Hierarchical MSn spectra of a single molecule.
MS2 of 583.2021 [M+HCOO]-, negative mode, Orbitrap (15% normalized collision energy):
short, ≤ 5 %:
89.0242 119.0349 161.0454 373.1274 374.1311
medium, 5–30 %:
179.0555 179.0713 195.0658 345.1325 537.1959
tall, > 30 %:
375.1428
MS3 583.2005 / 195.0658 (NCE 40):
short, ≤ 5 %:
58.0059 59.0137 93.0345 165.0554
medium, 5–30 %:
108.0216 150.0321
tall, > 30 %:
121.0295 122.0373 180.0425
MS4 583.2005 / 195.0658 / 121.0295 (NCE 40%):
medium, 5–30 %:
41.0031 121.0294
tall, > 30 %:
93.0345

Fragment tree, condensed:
C27H35O14-, minus C17H24O10 gives C10H11O4-, minus C3H6O2 gives C7H5O2-
FORMULA	C26H34O12
CLASS	Lignans, neolignans and related compounds > Lignan glycosides
SMILES	COc1cc(CC2(O)COC(c3ccc(OC4OC(CO)C(O)C(O)C4O)c(OC)c3)C2CO)ccc1O
NAME	Olivil 4'-O-beta-D-glucopyranoside
REPORTED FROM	Eucommia ulmoides, Cerbera manghas
